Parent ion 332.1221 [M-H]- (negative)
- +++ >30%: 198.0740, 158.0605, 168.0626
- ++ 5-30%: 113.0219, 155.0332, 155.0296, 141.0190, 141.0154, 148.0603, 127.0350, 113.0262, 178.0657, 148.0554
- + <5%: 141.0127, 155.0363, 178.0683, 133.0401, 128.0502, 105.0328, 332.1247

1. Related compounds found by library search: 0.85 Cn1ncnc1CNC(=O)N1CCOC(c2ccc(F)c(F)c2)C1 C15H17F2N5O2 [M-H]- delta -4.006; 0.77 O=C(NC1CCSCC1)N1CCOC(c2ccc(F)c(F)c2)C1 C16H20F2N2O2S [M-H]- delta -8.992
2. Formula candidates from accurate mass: C17H17F2N3O2 (+1.5 ppm), C10H14F3N9O (+6.1 ppm), C10H23NO11 (+6.8 ppm), C10H22F2N3O5P (+8.6 ppm); 53 CHNOPSFCl formulas within 10 ppm
3. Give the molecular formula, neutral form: C17H17F2N3O2
4. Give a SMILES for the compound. O=C(NCc1cccnc1)N1CCOC(c2ccc(F)c(F)c2)C1
5. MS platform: Bruker timsTOF Pro 2
6. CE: stepped 20/40/60 eV
7. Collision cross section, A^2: 178.9
